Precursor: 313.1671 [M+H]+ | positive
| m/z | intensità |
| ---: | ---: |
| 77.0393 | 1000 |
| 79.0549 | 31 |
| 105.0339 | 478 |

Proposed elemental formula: C17H20N4O2
What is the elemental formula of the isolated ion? C17H21N4O2+
Main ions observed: 105.0339 C7H5O+; 79.0549 C6H7+; 77.0393 C6H5+
Groups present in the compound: amide; nitrile; benzene ring
What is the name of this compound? N-{2-[5-(4-cyanobutyl)-1,2,4-oxadiazol-3-yl]propan-2-yl}benzamide
Any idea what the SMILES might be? N(C(=O)c1ccccc1)C(C)(C)c1noc(CCCCC#N)n1
MS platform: Bruker timsTOF Pro 2
Collision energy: 60 eV
Collision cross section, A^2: 172.3
